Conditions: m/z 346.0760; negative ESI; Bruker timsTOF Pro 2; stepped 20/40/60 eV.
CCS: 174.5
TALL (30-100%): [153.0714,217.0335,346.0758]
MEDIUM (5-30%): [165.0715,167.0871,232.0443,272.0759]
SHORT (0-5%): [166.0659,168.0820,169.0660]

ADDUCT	[M-H]-
FORMULA	C17H17NO5S
RDBE	10
SMILES	O=C(O)C1(NS(=O)(=O)c2ccccc2-c2ccccc2)CCOC1
NAME	3-{[1,1'-biphenyl]-2-sulfonamido}oxolane-3-carboxylic acid
